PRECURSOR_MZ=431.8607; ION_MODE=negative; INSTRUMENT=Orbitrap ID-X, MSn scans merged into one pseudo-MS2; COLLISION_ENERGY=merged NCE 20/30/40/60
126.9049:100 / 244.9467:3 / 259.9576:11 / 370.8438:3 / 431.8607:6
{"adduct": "[M-H]-", "neutral_mass": "432.8672", "formula": "C9H9I2NO3", "fragments": "259.9576 C8H7INO-, 126.9049 I-", "groups": "carboxylic acid; phenol; primary amine; benzene ring", "smiles": "NC(Cc1cc(I)c(O)c(I)c1)C(=O)O", "name": "3,5-Diiodo-L-tyrosine"}
